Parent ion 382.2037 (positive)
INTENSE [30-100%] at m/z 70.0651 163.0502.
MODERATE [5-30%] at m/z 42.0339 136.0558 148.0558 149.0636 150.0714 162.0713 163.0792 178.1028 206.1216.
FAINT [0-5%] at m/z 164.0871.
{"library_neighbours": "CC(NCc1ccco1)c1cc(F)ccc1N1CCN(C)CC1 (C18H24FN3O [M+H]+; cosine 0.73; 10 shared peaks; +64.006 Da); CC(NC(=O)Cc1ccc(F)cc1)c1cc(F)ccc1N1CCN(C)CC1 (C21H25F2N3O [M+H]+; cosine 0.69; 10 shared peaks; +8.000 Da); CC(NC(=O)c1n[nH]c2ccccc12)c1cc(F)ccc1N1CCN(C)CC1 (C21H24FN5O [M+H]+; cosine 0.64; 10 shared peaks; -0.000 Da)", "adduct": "[M+H]+", "formula": "C21H24FN5O", "precursor_ion": "C21H25FN5O+", "fragments": "206.1216 C12H15FN2+; 178.1028 C11H13FN+; 163.0792 C10H10FN+; 162.0713 C10H9FN+; 150.0714 C9H9FN+; 136.0558 C8H7FN+; 70.0651 C4H8N+; 42.0339 C2H4N+", "smiles": "CC(NC(=O)c1cn2ccccc2n1)c1cc(F)ccc1N1CCN(C)CC1", "instrument": "Orbitrap ID-X", "collision_energy": "NCE 60%"}
